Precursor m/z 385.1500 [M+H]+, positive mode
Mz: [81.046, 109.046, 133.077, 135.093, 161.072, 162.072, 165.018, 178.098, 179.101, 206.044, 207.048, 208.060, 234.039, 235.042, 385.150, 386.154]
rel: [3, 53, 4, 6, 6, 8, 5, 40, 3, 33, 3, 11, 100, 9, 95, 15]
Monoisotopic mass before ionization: 384.1420. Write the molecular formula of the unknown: C20H21FN4OS. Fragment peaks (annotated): 234.039 C12H9FNOS+, 208.060 C11H11FNS+, 206.044 C11H9FNS+, 178.098 C9H12N3O+, 161.072 C9H9N2O+, 109.046 C7H6F+. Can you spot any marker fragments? 109.046 = fluorobenzyl. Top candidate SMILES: Cc1nc(Cc2ccc(F)cc2)sc1C(=O)N1CCCC(c2ccn[nH]2)C1. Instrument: Bruker timsTOF Pro 2. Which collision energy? stepped 20/40/60 eV. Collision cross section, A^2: 194.3.
